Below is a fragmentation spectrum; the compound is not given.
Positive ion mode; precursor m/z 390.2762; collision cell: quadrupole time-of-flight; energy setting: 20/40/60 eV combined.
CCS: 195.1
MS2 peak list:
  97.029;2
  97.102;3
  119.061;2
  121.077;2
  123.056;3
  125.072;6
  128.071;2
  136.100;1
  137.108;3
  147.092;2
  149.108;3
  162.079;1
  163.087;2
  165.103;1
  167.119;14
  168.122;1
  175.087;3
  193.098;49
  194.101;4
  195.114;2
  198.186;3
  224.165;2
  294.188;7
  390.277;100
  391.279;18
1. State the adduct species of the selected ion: [M+H]+
2. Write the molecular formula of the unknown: C22H35N3O3
3. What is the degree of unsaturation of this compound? 7
4. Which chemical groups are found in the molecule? amide; imidazole
5. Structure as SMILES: CCn1ccnc1C1OCCC1C(=O)N(CC1CCCO1)C1CCC(C)CC1
